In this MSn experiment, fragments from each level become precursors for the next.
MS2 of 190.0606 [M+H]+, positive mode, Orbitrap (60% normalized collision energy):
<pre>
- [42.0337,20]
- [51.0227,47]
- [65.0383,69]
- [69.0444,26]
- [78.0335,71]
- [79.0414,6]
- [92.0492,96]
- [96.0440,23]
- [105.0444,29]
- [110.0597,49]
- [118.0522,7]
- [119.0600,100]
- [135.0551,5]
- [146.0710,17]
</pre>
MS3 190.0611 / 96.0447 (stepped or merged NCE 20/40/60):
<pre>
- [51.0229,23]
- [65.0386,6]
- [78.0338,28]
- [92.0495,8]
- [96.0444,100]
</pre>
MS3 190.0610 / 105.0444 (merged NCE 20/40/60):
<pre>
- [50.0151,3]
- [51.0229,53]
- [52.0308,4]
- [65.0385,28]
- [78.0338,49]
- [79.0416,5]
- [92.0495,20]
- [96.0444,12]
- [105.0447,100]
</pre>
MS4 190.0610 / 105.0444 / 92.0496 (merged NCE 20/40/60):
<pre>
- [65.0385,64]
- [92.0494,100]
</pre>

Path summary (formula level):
C9H8N3O2+, minus C4H2N2O gives C5H6NO+
MolecularFormula: C9H7N3O2. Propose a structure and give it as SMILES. O=C(O)c1ccc(-n2ccnc2)cn1. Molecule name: 5-(1H-Imidazol-1-yl)picolinic acid.
